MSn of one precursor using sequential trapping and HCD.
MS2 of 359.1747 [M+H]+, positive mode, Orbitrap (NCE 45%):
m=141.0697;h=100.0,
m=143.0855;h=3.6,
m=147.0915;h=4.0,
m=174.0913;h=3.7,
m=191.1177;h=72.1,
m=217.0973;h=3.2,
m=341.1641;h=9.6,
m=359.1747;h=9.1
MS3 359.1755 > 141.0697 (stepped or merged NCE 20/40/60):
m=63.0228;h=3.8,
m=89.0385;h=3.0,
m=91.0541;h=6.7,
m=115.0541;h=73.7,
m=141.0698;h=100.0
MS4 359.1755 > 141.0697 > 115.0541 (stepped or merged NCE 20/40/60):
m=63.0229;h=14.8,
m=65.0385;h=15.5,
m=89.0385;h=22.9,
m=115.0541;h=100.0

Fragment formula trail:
C23H23N2O2+ -(C12H14N2O2)-> C11H9+ -(C2H2)-> C9H7+
1. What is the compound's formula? C23H22N2O2
2. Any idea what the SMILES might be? O=C(Cc1cccc2ccccc12)Nc1cccc(N2CCCCC2=O)c1
